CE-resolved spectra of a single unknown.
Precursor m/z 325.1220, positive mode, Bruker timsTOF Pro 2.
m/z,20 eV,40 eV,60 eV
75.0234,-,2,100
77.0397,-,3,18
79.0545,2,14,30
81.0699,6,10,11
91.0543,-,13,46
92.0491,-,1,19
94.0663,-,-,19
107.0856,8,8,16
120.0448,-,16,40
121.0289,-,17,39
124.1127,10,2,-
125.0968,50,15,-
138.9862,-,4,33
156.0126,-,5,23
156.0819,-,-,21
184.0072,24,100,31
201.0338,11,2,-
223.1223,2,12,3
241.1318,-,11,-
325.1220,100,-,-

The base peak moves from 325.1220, C15H21N2O4S+, at the lowest energy to 75.0234, C6H3+, at the highest.
Q: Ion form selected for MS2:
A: [M+H]+
Q: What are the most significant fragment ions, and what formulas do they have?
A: 184.0072 C7H6NO3S+, 156.0819 C11H10N+, 156.0126 C6H6NO2S+, 138.9862 C6H3O2S+, 125.0968 C8H13O+, 121.0289 C7H5O2+, 120.0448 C7H6NO+, 107.0856 C8H11+
Q: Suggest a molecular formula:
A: C15H20N2O4S
Q: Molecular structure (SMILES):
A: CC1(NC(=O)c2ccc(S(N)(=O)=O)cc2)CCOC1C1CC1
